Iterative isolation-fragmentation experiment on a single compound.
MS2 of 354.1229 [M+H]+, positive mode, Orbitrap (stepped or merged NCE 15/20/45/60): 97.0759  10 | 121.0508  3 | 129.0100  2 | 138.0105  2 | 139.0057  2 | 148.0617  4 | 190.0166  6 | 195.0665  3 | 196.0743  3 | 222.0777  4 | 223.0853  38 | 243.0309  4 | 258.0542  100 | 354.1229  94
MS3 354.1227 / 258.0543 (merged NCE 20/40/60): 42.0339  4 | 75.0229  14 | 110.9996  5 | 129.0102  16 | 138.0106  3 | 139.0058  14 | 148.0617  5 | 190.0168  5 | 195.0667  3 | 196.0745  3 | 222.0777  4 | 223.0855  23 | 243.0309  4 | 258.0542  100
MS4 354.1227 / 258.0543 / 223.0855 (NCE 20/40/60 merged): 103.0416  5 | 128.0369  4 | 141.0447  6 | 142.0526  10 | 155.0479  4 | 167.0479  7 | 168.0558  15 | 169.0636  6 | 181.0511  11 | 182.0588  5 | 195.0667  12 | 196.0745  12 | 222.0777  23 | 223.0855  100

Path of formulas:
C17H17ClN7+, minus C5H8N2 gives C12H9ClN5+, minus Cl gives C12H9N5+
- Composition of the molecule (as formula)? C17H16ClN7
- What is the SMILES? c1(Nc2nc(-n3nc(C)cc3C)nc3c2ncn3C)ccc(Cl)cc1
